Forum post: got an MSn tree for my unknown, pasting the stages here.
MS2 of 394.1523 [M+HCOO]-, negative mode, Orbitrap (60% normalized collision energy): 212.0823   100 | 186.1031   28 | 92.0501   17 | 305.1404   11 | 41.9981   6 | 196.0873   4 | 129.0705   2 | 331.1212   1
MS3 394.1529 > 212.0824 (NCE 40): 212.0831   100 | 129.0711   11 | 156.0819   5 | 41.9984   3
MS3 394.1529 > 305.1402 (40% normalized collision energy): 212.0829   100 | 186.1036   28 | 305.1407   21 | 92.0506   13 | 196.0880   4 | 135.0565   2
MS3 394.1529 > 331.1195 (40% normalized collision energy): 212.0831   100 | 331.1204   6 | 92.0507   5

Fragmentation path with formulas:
C20H20N5O4- -(C8H10N2O3)-> C12H10N3O-
C20H20N5O4- -(C2H3NO3)-> C18H17N4O-
C20H20N5O4- -(CH5NO2)-> C19H15N4O2-
Proposed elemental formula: C19H19N5O2. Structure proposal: Cc1cc(C)cc(-c2cc(NC(=O)c3ccc(NC(N)=O)cc3)n[nH]2)c1.
